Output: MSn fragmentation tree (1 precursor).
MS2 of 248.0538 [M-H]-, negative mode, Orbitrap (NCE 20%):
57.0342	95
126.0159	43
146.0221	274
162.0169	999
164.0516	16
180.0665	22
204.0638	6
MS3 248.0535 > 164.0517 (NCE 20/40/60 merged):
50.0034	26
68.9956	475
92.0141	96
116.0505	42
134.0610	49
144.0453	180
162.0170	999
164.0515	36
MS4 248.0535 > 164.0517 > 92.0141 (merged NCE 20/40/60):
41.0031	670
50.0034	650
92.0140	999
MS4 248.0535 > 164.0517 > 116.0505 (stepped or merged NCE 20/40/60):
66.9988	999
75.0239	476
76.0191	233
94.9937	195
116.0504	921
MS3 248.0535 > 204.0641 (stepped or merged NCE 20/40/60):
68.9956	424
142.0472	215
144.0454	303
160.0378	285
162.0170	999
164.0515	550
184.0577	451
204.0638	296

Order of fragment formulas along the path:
C10H9F3NO3- -(CH2F2O2)-> C9H7FNO- -(C4H5F)-> C5H2NO-
C10H9F3NO3- -(CH2F2O2)-> C9H7FNO- -(CHFO)-> C8H6N-
C10H9F3NO3- -(CO2)-> C9H9F3NO-
Question: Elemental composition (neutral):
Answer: C10H10F3NO3
Question: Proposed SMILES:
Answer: FC(F)(F)c1ccc(C(=O)O)c(OC(C)C)n1
